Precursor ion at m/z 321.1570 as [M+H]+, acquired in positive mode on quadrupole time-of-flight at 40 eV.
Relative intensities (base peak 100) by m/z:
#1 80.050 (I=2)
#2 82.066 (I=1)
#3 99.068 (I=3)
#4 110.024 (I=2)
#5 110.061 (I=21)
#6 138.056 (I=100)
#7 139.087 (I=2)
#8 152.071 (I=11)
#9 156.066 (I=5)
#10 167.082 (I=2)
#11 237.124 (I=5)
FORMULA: C15H20N4O4
SMILES: CCCc1nc(C(=O)N2CCOC(C)C2c2nc(C)no2)co1
